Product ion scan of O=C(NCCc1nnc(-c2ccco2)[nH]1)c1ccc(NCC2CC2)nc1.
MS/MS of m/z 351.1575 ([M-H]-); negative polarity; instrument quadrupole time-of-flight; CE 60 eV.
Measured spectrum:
Peak m/z|relative abundance
79.0176|12
94.0294|14
119.0482|7
120.0564|100
147.0438|21
148.0512|50
149.0839|7
177.0772|21
